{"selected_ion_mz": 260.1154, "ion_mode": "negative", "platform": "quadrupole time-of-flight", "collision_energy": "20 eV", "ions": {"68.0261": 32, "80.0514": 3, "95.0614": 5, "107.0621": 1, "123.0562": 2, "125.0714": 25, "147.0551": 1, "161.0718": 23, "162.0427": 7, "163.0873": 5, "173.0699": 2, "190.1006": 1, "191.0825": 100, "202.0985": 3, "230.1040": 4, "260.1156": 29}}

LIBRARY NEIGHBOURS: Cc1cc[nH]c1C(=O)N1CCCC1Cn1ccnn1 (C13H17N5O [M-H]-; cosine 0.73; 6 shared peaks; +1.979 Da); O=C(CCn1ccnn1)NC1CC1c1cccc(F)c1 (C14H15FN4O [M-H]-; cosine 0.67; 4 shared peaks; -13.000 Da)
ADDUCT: [M-H]-
CANDIDATE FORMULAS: C12H15N5O2 (+0.4 ppm), C10H20N3O3P (-5.9 ppm), C11H20ClN3O2 (-6.6 ppm); 12 CHNOPSFCl formulas within 10 ppm
FORMULA: C12H15N5O2
FRAGMENTS: 191.0825 C10H11N2O2-; 163.0873 C9H11N2O-; 161.0718 C9H9N2O-; 125.0714 C6H9N2O-; 68.0261 C2H2N3-
SMILES: Cc1cc[nH]c1C(=O)NC1COCC1n1ccnn1
NAME: 3-methyl-N-[(3R,4S)-4-(1H-1,2,3-triazol-1-yl)oxolan-3-yl]-1H-pyrrole-2-carboxamide
